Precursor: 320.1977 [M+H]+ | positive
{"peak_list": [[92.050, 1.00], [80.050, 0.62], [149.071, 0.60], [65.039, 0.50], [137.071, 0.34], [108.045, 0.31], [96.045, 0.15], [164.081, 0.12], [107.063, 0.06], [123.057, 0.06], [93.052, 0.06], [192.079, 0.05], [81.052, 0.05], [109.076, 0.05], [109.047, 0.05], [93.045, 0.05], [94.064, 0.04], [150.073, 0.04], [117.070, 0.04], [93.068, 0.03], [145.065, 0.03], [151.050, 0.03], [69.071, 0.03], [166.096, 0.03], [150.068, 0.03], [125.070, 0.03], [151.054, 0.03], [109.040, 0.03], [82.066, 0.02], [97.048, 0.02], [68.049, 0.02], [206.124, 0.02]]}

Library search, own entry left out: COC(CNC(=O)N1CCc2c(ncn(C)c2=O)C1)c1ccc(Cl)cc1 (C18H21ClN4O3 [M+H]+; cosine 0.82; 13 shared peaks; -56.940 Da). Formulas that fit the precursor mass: C17H25N3O3 (+2.6 ppm), C17H25F4N (-5.9 ppm), C14H26F5NO (-9.5 ppm); 17 CHNOPSFCl formulas within 10 ppm. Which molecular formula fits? C17H25N3O3. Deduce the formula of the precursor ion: C17H26N3O3+. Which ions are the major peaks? 164.081 C8H10N3O+, 149.071 C8H9N2O+, 137.071 C7H9N2O+, 108.045 C6H6NO+, 96.045 C5H6NO+, 92.050 C6H6N+, 80.050 C5H6N+, 65.039 C5H5+. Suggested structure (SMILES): CCC(OC1CCCC1)C(=O)N1CCc2c(ncn(C)c2=O)C1. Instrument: Bruker timsTOF Pro 2. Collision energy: 60 eV. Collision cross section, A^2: 179.3.
